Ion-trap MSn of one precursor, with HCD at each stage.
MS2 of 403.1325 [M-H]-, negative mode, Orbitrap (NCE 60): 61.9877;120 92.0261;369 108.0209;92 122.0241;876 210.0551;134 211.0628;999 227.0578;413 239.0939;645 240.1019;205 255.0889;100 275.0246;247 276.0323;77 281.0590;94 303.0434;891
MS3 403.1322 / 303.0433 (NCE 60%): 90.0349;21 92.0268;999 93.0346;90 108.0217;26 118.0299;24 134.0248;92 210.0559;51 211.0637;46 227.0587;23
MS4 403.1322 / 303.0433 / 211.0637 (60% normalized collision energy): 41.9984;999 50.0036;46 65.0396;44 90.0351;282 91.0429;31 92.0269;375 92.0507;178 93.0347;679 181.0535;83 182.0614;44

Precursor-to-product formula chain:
C20H23N2O5S-, minus C6H12O gives C14H11N2O4S-, minus CH2NO2S gives C13H9NO2-
- Which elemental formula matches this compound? C20H24N2O5S
- Inferred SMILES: CCOc1cccc(C(=O)Nc2ccc(S(=O)(=O)NCC3CCCO3)cc2)c1
- Substance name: 3-ethoxy-N-(4-{[(tetrahydro-2-furanylmethyl)amino]sulfonyl}phenyl)benzamide
